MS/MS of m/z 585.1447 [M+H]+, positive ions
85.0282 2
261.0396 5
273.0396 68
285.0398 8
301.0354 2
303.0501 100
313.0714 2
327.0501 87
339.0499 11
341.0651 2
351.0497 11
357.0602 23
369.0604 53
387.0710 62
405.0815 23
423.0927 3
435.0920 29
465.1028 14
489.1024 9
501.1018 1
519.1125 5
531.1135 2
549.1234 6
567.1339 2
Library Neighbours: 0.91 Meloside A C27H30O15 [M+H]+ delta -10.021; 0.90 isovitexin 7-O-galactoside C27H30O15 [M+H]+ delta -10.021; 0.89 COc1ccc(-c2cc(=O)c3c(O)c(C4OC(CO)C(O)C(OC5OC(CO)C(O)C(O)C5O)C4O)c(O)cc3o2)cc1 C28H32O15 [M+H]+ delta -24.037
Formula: C25H28O16
Fragments: 387.0710 C19H15O9+, 369.0604 C19H13O8+, 327.0501 C17H11O7+, 303.0501 C15H11O7+, 273.0396 C14H9O6+
Smiles: O=c1c2cc(OC3OC(CO)C(O)C(O)C3O)c(O)cc2oc2cc(O)c(C3OC(CO)C(O)C(O)C3O)c(O)c12
Name: Neomangiferin
Main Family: Gentianaceae
Instrument: Orbitrap ID-X
Collision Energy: NCE 30%
